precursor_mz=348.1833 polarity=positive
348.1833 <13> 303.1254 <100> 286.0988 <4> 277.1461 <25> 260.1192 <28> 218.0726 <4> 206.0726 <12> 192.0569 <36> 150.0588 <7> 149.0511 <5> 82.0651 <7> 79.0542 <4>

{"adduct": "[M+H]+", "formula": "C17H22FN5O2", "fragments": "303.1254 C15H16FN4O2+, 286.0988 C15H13FN3O2+, 277.1461 C14H18FN4O+, 260.1192 C14H15FN3O+, 218.0726 C11H9FN3O+, 206.0726 C10H9FN3O+, 192.0569 C9H7FN3O+, 82.0651 C5H8N+", "rdbe": "9", "smiles": "CCNC(=O)N1CCC(Cc2n[nH]c(=O)n2-c2ccccc2F)CC1", "instrument": "Orbitrap ID-X", "collision_energy": "stepped or merged NCE 20/30/60"}
